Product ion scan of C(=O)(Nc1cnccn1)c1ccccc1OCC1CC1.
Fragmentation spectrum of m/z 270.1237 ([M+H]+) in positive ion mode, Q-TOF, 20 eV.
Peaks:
tall | 121.029; 122.035; 150.103; 270.124
medium | 96.056; 133.029; 147.081; 175.076; 216.077; 228.077
short | 97.040; 123.092; 131.085; 148.039; 199.050; 215.070
Collision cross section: 165.6
